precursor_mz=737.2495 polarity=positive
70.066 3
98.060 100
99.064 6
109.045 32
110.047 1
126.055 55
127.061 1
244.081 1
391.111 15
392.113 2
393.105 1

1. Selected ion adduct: [2M+H]+
2. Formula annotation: C17H21FN2O4S
3. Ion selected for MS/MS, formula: C34H43F2N4O8S2+
4. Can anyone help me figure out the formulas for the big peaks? 126.055 C6H8NO2+, 109.045 C7H6F+, 98.060 C5H8NO+
5. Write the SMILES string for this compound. O=C1CCCN1CC(=O)N(Cc1ccccc1F)C1CCS(=O)(=O)C1
6. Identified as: N-(1,1-dioxo-1lambda6-thiolan-3-yl)-N-[(2-fluorophenyl)methyl]-2-(2-oxopyrrolidin-1-yl)acetamide
7. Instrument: Bruker timsTOF Pro 2
8. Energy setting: 60 eV
9. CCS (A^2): 256.1
